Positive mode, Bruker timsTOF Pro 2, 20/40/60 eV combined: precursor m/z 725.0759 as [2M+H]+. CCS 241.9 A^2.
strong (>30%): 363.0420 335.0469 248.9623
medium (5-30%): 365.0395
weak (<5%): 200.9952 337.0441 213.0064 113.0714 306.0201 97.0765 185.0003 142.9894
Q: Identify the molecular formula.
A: C13H15ClN2O6S
Q: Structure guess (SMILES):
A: CC1CN(S(=O)(=O)c2ccc(OCC(=O)O)c(Cl)c2)CC(=O)N1
Q: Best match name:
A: 2-{2-chloro-4-[(3-methyl-5-oxopiperazin-1-yl)sulfonyl]phenoxy}acetic acid
